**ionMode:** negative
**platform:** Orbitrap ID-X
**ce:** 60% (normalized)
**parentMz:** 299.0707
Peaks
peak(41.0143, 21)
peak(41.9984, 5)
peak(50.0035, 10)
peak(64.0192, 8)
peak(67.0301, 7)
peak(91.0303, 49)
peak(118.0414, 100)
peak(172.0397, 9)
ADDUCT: [M-H]-
FORMULA: C15H13ClN4O
DIAGNOSTIC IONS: 41.9984 = cyanate
RDBE: 11
SMILES: CC(NC(=O)c1ccc(Cl)cc1)c1nnc2ccccn12
